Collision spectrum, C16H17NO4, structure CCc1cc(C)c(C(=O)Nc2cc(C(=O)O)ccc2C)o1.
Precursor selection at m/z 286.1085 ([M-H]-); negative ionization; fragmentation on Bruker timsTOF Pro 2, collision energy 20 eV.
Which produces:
No.,m/z,rel. int.
1,286.109,999
2,242.119,784
3,224.108,53
4,176.036,75
5,135.045,544
6,132.044,39
7,109.065,101
8,106.066,241
CCS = 176.1
